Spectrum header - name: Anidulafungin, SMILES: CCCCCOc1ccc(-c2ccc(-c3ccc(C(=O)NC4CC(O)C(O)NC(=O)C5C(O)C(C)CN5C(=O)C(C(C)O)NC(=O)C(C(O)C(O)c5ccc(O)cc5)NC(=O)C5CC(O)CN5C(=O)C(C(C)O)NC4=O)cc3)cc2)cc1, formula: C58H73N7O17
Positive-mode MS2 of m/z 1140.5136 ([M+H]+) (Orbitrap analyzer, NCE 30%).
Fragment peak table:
strong (>30%): 86.0598 259.1068 343.1698 [C24H23O2+]
